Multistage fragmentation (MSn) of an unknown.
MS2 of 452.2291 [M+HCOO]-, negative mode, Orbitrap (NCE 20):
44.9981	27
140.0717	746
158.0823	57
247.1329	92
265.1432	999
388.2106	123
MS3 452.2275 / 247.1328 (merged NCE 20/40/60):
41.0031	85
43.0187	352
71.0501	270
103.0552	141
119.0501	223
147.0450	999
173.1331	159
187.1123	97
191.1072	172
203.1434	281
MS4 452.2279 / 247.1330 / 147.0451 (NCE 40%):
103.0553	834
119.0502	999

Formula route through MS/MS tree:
C23H34NO8-, minus C8H15NO5 gives C15H19O3-, minus C6H12O gives C9H7O2-
Neutral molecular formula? C22H33NO6. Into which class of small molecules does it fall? Organoheterocyclic compounds > Naphthofurans. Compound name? Berkedrimane B. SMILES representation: CC(=O)NC(C(=O)OC1CCC(C)(C)C2CC=C3C(=O)OCC3(O)C12C)C(C)C.
